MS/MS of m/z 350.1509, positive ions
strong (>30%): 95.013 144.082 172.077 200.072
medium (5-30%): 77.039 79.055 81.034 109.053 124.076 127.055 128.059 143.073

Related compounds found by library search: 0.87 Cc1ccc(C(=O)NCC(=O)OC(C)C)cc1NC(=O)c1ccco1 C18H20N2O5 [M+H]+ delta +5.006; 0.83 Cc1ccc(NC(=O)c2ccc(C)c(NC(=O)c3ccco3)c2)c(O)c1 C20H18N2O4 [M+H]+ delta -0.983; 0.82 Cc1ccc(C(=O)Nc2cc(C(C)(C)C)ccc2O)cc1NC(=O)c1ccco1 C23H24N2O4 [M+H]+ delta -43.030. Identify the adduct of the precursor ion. [M+H]+. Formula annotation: C20H19N3O3. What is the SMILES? CCc1cnccc1NC(=O)c1ccc(C)c(NC(=O)c2ccco2)c1. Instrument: Bruker timsTOF Pro 2. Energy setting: 60 eV. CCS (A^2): 188.4.
